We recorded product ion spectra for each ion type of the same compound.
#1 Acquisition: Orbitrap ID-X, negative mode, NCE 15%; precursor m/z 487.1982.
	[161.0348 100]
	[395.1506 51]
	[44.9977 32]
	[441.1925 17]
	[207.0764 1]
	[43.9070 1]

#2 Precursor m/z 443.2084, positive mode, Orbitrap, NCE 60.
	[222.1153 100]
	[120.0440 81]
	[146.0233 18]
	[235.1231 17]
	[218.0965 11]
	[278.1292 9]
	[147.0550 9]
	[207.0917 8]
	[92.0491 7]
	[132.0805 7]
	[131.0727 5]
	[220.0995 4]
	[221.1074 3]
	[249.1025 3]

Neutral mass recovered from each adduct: 442.2000 from 487.1982 as [M+HCOO]-, 442.2011 from 443.2084 as [M+H]+.
FORMULA	C26H26N4O3
FRAGMENTS	from the [M+HCOO]- precursor, 441.1925 C26H25N4O3-, 395.1506 C24H19N4O2-, 44.9977 CHO2-
SMILES	CCOC(=O)c1ccccc1NC(=O)NCC(c1cccnc1)c1cn(C)c2ccccc12
NAME	ETHYL 2-({[2-(1-METHYL-1H-INDOL-3-YL)-2-(PYRIDIN-3-YL)ETHYL]CARBAMOYL}AMINO)BENZOATE
